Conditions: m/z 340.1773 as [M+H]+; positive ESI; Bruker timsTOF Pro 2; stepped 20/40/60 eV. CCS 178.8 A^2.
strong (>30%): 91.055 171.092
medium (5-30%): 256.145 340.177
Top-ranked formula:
C18H21N5O2
Sum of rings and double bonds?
11
Any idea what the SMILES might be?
n1ccn(Cc2ccccc2)c1CN1CCOCC1c1nc(C)no1
